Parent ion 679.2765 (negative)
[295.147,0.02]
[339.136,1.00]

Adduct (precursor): [2M-H]-
Which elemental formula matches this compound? C19H20N2O4
Assign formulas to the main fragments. 339.136 C19H19N2O4-
Structural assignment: COc1ccc2c(c1)CCCC2CNC(=O)c1cccc(C(=O)O)n1
Instrument: Bruker timsTOF Pro 2
Which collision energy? 20 eV
CCS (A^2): 259.8
